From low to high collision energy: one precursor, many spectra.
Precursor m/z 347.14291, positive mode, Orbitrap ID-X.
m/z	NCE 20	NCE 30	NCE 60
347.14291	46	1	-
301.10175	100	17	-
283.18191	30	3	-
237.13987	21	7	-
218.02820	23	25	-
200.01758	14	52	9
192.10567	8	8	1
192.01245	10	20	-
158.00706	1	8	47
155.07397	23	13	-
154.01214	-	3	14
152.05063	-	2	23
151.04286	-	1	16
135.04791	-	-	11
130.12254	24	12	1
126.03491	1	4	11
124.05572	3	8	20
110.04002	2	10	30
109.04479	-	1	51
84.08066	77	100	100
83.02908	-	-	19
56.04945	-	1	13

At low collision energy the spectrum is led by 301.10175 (C13H18FN2O3S+); at high energy, 84.08066 (C5H10N+) takes over.
{"adduct": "[M+H]+", "formula": "C15H23FN2O4S", "smiles": "CCOC1CCCN(S(=O)(=O)c2cc(F)ccc2NCCO)C1"}
